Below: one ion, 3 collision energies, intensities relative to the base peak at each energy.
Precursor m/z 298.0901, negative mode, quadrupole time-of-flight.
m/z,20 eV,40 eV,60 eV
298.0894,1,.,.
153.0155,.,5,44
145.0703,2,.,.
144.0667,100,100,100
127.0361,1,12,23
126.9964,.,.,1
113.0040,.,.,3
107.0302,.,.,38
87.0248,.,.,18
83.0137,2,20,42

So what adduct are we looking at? [M-H]-
What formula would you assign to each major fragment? 153.0155 C8H3F2O-; 144.0667 C6H10NO3-; 127.0361 C7H5F2-; 107.0302 C7H4F-; 83.0137 C4H3O2-
Suggest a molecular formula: C14H15F2NO4
Which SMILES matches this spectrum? O=C(O)CC1COCCN1C(=O)Cc1ccc(F)c(F)c1
Proposed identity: 2-{4-[2-(3,4-difluorophenyl)acetyl]morpholin-3-yl}acetic acid
